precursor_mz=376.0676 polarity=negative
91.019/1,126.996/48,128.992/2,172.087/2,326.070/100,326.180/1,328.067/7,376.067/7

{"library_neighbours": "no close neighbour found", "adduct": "[M-H]-", "formula": "C18H14ClF2N3O2", "smiles": "Cc1cn(-c2ccccc2)nc1NC(=O)c1cc(Cl)ccc1OC(F)F", "instrument": "Bruker timsTOF Pro 2", "collision_energy": "20/40/60 eV combined", "ccs": "187.8"}
